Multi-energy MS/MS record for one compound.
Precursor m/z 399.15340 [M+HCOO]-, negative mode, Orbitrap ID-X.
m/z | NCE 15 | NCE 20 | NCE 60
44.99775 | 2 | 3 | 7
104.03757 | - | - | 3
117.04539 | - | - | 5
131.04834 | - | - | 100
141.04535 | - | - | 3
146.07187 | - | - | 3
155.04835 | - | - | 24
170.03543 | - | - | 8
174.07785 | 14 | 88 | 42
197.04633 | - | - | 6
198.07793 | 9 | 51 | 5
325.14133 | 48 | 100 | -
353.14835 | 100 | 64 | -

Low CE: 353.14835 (C16H17N8O2-) most intense. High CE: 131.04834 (C7H5N3-) most intense.
FRAGMENTS: 353.14835 C16H17N8O2-, 131.04834 C7H5N3-
FORMULA: C16H18N8O2
SMILES: Cn1nnnc1-c1cccc(NC(=O)c2cn(CC3(C)COC3)nn2)c1
